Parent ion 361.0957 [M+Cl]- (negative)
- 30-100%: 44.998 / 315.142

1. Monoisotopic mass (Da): 326.1267
2. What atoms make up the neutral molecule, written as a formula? C18H18N2O4
3. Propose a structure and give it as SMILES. c1ccoc1C(CNC(=O)Nc1cccc(OC)c1)c1ccco1
4. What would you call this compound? 1-(2,2-di(furan-2-yl)ethyl)-3-(3-methoxyphenyl)urea
5. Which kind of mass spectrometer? Orbitrap ID-X
6. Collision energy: merged NCE 15/20/60
